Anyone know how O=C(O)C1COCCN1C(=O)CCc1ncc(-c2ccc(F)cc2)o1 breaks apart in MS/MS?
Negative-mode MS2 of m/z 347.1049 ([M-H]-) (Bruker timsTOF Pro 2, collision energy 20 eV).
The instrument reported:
- +++, over 30%: 234.057 303.115 [C16H16FN2O3-]
- ++, 5 to 30%: 130.051 [C5H8NO3-] 139.020 347.104 [C17H16FN2O5-]
- +, up to 5%: 86.024 [C3H4NO2-] 162.035 190.067 216.082 255.093 [C15H12FN2O-] 285.105 [C16H14FN2O2-]
CCS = 180.1
